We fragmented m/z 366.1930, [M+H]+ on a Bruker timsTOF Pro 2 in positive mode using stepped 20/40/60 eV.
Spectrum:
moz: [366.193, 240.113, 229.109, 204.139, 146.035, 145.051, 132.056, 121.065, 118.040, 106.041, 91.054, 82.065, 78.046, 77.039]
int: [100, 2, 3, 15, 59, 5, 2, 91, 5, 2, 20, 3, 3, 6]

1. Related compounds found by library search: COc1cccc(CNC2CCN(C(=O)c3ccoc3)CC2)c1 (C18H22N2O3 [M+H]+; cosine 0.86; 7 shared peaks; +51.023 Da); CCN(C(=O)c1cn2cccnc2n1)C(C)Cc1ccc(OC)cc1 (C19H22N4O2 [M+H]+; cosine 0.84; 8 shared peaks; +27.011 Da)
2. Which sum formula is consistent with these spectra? C20H23N5O2
3. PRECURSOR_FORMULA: C20H24N5O2+
4. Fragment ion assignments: 204.139 C13H18NO+; 146.035 C7H4N3O+; 121.065 C8H9O+; 91.054 C7H7+; 77.039 C6H5+
5. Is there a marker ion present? 91.054 = benzyl/tropylium; 77.039 = phenyl
6. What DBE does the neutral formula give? 12
7. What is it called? N-{1-[(3-methoxyphenyl)methyl]piperidin-4-yl}pyrazolo[1,5-a]pyrimidine-3-carboxamide
8. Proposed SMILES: COc1cccc(CN2CCC(NC(=O)c3cnn4cccnc34)CC2)c1
